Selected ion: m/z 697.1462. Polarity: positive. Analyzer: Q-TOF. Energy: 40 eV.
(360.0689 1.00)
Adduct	[2M+Na]+
Formula	C16H16FNO4S
